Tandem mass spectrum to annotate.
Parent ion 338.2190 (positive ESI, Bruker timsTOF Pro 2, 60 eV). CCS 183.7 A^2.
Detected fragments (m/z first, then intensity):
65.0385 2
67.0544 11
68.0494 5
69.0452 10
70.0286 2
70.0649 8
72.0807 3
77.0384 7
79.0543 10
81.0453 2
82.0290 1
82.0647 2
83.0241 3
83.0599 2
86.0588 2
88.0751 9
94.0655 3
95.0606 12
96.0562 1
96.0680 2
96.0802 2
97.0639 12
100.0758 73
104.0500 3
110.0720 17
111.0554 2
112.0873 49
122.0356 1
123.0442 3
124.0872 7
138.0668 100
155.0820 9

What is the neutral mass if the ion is [M+H]+? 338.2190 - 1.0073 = 337.2117 Da.
16 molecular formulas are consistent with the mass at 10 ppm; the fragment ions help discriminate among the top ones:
C16H27N5O3 +1.0 ppm, 100%
C13H28FN5O4 -2.4 ppm, 83%
C10H28N9O2P +4.1 ppm, 70%
C14H24FN9 -6.4 ppm, 96%
C16H27F4N3 -7.1 ppm, 70%
Under C16H27N5O3, m/z 155.0820 reads as C7H11N2O2+; under C14H24FN9 it has no valid formula.
C16H27N5O3 was retained as the molecular formula: +1.0 ppm, RDBE 6, best fragment agreement.
Subformula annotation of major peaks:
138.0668 C6H8N3O+, loss of C10H20N2O2
112.0873 C5H10N3+, loss of C11H18N2O3
110.0720 C5H8N3+, loss of C11H20N2O3
100.0758 C5H10NO+, loss of C11H18N4O2; methylene-morpholinium
97.0639 C6H9O+, loss of C10H19N5O2
Give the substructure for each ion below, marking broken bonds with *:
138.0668 *C(=O)Nc1cc(C)nn1C
112.0873 *Nc1cc(C)nn1C
110.0720 *Nc1cc(C)nn1C
100.0758 *C(*)N1CCOCC1
What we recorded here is 3-(1,3-dimethyl-1H-pyrazol-5-yl)-1-[2-(morpholin-4-yl)-2-(oxolan-3-yl)ethyl]urea, with formula C16H27N5O3 and SMILES Cc1cc(NC(=O)NCC(C2CCOC2)N2CCOCC2)n(C)n1.
Stereochemistry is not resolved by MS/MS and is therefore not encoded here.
